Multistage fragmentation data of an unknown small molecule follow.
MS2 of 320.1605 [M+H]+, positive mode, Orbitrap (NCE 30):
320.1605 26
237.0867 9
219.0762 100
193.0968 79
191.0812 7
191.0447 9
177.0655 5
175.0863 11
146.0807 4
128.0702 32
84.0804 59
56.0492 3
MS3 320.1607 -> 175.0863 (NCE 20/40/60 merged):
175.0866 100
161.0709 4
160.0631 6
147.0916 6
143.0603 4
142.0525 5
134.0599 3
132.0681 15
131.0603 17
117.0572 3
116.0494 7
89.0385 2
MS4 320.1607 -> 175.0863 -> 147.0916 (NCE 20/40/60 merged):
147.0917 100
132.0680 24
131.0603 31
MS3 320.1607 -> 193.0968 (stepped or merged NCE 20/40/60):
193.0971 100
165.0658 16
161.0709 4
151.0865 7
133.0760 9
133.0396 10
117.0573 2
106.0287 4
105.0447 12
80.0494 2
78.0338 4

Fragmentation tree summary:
C16H22N3O4+ -(C6H11NO3)-> C10H11N2O+ -(CO)-> C9H11N2+
C16H22N3O4+ -(C6H9NO2)-> C10H13N2O2+
Elemental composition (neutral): C16H21N3O4
Deduced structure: COC(=O)c1cnc2c(c1)CCCN2C(=O)N1CCCC(O)C1
